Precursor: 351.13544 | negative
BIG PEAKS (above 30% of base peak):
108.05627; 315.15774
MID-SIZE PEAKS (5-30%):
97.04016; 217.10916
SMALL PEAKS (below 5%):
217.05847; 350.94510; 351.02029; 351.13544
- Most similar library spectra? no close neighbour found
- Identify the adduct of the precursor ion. [M+Cl]-
- Possible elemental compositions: C12H21FN6O3 (+0.4 ppm), C9H22F2N6O4 (-3.2 ppm), C15H20N6O2 (+4.0 ppm); 14 CHNOPSFCl formulas within 5 ppm
- What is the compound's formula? C15H20N6O2
- Top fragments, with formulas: 315.15774 C15H19N6O2-, 217.10916 C11H13N4O-, 108.05627 C5H6N3-
- What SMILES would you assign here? C1(Oc2cnn(C)c2)CCCC1NC(=O)Nc1cnc(C)nc1
- Instrument: Orbitrap ID-X
- CE: NCE 20%
